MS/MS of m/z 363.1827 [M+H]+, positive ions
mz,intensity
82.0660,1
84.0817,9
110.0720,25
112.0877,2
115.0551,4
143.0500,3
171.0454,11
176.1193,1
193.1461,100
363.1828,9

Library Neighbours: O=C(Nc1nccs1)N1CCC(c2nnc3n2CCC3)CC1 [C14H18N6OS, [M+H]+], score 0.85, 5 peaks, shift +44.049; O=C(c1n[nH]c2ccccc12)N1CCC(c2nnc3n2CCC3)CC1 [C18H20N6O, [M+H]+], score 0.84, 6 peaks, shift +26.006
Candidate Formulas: C12H24FN8O2P (+2.9 ppm), C21H22N4O2 (+3.2 ppm), C15H30ClF3N2S (-4.4 ppm), C12H28ClFN4O5 (+6.1 ppm); 64 CHNOPSFCl formulas within 10 ppm
Formula: C21H22N4O2
Smiles: CN(c1cccnn1)C1CCN(C(=O)c2ccc3ccccc3c2O)CC1
Instrument: Bruker timsTOF Pro 2
Collision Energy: 20/40/60 eV combined
Ccs: 182.7
